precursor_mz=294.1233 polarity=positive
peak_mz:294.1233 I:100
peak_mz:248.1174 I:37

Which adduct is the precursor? [M+H]+
Composition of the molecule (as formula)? C17H15N3O2
Parent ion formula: C17H16N3O2+
Major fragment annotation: 248.1174 C16H14N3+
Give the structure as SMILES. O=C(O)C(Cc1ccccc1)Nc1ncnc2ccccc12
Instrument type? Orbitrap ID-X
Which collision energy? NCE 20%
